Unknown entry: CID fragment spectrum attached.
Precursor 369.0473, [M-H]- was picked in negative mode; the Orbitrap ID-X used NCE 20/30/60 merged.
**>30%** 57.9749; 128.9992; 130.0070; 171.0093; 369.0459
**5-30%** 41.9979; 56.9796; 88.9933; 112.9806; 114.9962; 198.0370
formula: C17H14N4O2S2
smiles: NC(=O)CSc1nnc(CN2c3ccccc3Sc3ccccc32)o1
